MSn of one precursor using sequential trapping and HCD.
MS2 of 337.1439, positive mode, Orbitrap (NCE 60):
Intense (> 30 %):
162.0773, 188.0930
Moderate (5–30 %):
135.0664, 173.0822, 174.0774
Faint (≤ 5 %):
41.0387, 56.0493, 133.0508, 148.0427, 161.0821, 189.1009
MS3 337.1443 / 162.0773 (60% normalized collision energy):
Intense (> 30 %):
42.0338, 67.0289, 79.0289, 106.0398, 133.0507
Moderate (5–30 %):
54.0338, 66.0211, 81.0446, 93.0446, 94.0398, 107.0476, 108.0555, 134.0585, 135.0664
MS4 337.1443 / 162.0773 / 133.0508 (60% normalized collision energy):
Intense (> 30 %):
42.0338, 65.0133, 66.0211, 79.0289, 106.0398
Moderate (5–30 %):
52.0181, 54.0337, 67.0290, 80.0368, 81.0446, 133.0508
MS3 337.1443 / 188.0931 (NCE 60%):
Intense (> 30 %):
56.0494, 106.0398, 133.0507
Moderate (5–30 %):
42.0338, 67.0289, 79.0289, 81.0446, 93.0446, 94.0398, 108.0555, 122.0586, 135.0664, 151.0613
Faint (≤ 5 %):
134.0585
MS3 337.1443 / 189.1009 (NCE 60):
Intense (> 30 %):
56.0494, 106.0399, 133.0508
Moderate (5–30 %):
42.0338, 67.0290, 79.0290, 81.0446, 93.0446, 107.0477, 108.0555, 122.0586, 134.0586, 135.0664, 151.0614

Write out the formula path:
C14H21N6O2S+, minus C7H13NO2S gives C7H8N5+, minus CH3N gives C6H5N4+
C14H21N6O2S+, minus C5H11NO2S gives C9H10N5+
C14H21N6O2S+, minus C5H10NO2S gives C9H11N5+
adduct	[M+H]+
formula	C14H20N6O2S
smiles	CN(CC1CN(c2ncnc3ncn(C)c23)C1)S(=O)(=O)C1CC1
name	N-methyl-N-{[1-(7-methyl-7H-purin-6-yl)azetidin-3-yl]methyl}cyclopropanesulfonamide
